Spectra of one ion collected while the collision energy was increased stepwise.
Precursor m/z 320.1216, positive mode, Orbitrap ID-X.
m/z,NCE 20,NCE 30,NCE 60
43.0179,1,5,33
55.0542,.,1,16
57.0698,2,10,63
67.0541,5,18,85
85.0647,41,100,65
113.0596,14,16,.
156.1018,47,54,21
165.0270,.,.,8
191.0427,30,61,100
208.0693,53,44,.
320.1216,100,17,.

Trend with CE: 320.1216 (C13H17F3N3O3+) dominant early, 191.0427 (C7H6F3N2O+) dominant late.
adduct: [M+H]+
fragments: 208.0693 C7H9F3N3O+, 191.0427 C7H6F3N2O+, 156.1018 C8H14NO2+, 113.0596 C6H9O2+, 85.0647 C5H9O+, 67.0541 C5H7+, 57.0698 C4H9+, 55.0542 C4H7+
formula: C13H16F3N3O3
smiles: O=C(NCCn1nc(C(F)(F)F)ccc1=O)C1CCOCC1
